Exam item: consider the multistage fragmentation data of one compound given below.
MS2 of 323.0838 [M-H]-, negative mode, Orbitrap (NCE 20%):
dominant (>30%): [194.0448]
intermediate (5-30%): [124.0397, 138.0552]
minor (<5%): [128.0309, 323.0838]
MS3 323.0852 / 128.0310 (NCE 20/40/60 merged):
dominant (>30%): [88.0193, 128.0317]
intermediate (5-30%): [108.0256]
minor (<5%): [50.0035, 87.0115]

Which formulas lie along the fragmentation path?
C15H13F2N2O4-, minus C9H9NO4 gives C6H4F2N-
{"formula": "C15H14F2N2O4", "smiles": "COc1cn(CC(=O)Nc2ccc(F)cc2F)c(CO)cc1=O"}
